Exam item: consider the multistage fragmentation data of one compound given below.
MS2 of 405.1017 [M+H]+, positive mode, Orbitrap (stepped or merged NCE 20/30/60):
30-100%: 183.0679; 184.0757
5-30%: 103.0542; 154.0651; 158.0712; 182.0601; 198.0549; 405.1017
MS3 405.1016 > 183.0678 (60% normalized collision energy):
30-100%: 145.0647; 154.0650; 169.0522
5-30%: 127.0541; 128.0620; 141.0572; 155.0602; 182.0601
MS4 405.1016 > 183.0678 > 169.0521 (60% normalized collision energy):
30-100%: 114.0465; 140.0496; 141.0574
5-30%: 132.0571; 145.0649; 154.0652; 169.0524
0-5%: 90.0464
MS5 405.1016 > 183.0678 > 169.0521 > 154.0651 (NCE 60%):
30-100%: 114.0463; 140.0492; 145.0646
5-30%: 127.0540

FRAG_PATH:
C21H17N4O3S+ -(C9H8N3O2S)-> C12H9NO+ -(CH2)-> C11H7NO+
Provide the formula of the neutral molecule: C21H16N4O3S. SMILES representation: CN1C(=O)c2cccc3c(S(=O)(=O)Nc4cc(-c5ccccc5)[nH]n4)ccc1c23.
